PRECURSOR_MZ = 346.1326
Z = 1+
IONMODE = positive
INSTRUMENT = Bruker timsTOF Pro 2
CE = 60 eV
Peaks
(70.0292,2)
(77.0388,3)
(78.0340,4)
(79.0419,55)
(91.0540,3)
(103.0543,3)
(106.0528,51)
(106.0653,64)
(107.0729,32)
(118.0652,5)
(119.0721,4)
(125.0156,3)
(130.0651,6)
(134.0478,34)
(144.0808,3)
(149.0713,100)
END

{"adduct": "[M+H]+", "neutral_mass": "345.1244", "precursor_ion": "C18H21ClN3O2+", "fragments": "149.0713 C8H9N2O+; 107.0729 C7H9N+; 106.0653 C7H8N+; 106.0528 C6H6N2+; 79.0419 C5H5N+", "diagnostic_ions": "77.0388 = phenyl", "formula": "C18H20ClN3O2", "rdbe": "10", "groups": "urea, benzene ring, pyridine, morpholine, aryl chloride", "smiles": "C1CN(C(=O)NC(C)c2cccnc2)CC(c2ccccc2Cl)O1"}
